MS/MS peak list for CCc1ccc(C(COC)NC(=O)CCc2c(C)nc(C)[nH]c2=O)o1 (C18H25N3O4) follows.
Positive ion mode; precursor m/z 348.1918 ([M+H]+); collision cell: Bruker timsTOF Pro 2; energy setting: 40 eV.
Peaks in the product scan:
m/z 77.039 [3], 85.030 [6], 91.055 [5], 93.070 [9], 96.045 [13], 110.061 [5], 121.066 [4], 123.081 [35], 137.072 [10], 151.087 [72], 153.092 [27], 179.082 [100]
